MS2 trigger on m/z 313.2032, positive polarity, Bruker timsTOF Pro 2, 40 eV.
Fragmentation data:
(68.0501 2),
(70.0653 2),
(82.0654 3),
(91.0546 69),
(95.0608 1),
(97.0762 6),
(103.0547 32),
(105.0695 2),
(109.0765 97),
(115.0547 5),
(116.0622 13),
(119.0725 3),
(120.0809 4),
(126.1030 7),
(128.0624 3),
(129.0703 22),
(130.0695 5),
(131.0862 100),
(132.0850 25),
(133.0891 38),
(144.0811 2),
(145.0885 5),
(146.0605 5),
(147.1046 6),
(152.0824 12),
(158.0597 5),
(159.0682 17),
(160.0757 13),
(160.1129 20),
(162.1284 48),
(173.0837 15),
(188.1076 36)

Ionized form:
[M+H]+
State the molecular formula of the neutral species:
C18H24N4O
Structural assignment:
CN(CC1(c2ccccc2)CC1)C(=O)NCCc1ccnn1C
